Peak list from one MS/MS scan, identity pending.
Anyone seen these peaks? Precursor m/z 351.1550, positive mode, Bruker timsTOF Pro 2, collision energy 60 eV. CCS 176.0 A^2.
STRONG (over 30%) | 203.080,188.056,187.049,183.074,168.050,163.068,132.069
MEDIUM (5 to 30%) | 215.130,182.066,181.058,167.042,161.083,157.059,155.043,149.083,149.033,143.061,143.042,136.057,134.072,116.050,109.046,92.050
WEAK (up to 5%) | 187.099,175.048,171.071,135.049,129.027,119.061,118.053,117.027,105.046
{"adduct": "[M+H]+", "formula": "C16H17F3N6", "smiles": "Cc1nnc(N2CCCC(c3ncc(C(F)(F)F)[nH]3)C2)c(C#N)c1C", "name": "5,6-dimethyl-3-{3-[5-(trifluoromethyl)-1H-imidazol-2-yl]piperidin-1-yl}pyridazine-4-carbonitrile"}
